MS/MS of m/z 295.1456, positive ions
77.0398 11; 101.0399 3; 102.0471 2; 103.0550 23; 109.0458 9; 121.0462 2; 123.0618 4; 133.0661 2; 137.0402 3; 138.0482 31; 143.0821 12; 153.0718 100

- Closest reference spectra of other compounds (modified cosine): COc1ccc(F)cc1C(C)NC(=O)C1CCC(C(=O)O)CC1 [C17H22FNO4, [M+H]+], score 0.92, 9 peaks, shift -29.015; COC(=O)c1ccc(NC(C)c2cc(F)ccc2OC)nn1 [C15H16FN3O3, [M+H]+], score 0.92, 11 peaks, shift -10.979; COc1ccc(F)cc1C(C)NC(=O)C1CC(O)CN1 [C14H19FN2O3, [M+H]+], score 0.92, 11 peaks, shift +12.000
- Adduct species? [M+H]+
- Give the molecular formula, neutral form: C15H19FN2O3
- Marker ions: 109.0458 = fluorobenzyl
- Substructure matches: amide; lactam; methoxy; benzene ring; aryl fluoride
- In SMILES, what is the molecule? COc1ccc(F)cc1C(C)NC(=O)C1CC(=O)N(C)C1
- Instrument: Bruker timsTOF Pro 2
- CE: stepped 20/40/60 eV
- CCS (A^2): 173.5
